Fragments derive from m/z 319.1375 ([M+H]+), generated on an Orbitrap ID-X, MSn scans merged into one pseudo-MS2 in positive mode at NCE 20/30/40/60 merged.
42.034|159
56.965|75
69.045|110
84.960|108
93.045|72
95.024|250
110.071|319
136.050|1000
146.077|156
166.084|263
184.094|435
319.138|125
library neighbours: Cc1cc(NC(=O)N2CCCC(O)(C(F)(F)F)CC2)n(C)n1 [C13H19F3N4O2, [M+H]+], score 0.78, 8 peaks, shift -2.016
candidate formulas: C11H14N10O2 (+0.3 ppm), C13H17F3N4O2 (-0.4 ppm), C12H21F3O6 (+3.8 ppm), C18H22O3S (+4.0 ppm), C16H24F2S2 (+4.6 ppm); 24 CHNOPSFCl formulas within 5 ppm
formula: C13H17F3N4O2
fragments: 184.094 C7H13F3NO+, 166.084 C7H11F3N+, 136.050 C6H6N3O+, 110.071 C5H8N3+, 42.034 C2H4N+
smiles: Cc1nccc(NC(=O)N2CCCC(O)(C(F)(F)F)CC2)n1
